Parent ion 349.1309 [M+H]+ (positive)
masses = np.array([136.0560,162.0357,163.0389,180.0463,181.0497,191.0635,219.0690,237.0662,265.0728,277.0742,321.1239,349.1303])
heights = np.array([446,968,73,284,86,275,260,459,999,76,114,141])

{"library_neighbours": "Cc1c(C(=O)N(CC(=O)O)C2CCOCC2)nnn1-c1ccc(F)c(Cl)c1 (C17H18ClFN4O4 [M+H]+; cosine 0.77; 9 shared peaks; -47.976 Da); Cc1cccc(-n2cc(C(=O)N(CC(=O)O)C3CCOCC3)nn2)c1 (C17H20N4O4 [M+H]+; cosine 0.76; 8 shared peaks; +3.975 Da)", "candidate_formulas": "C16H17FN4O4 (+0.7 ppm), C16H20ClF3N2O (+5.7 ppm), C10H22ClFN4O6 (+7.0 ppm); 88 CHNOPSFCl formulas within 10 ppm", "formula": "C16H17FN4O4", "name": "2-{1-[1-(4-fluorophenyl)-1H-1,2,3-triazol-4-yl]-N-(oxan-4-yl)formamido}acetic acid", "smiles": "O=C(O)CN(C(=O)c1cn(-c2ccc(F)cc2)nn1)C1CCOCC1", "instrument": "Bruker timsTOF Pro 2", "collision_energy": "20 eV", "ccs": "260.4"}
